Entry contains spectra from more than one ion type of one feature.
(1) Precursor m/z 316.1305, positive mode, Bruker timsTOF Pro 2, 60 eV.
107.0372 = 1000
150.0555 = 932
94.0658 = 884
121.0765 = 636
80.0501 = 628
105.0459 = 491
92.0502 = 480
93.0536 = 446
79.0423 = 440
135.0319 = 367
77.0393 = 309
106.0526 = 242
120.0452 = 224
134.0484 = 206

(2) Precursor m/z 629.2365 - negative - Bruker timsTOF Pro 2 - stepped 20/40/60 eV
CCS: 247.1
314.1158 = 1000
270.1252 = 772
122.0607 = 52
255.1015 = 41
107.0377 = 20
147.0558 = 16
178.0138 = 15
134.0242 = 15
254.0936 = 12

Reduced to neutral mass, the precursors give 315.1232 from 316.1305 as [M+H]+, 315.1219 from 629.2365 as [2M-H]-.
Question: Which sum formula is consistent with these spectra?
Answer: C16H17N3O4
Question: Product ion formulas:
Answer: from the [M+H]+ precursor, 150.0555 C8H8NO2+; 121.0765 C7H9N2+; 107.0372 C6H5NO+; 94.0658 C6H8N+; 80.0501 C5H6N+
Question: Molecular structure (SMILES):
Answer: COc1cc(NC(=O)C2CC2c2cnn(C)c2)ccc1C(=O)O
